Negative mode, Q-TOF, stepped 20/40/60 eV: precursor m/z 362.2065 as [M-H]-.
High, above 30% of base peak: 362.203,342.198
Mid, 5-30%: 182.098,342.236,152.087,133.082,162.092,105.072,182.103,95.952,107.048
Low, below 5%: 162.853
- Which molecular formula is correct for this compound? C17H28F3N3O2
- Resolved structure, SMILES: NCC1CCC(NC(=O)N2CCC(C(F)(F)F)C3(CCOCC3)C2)C1
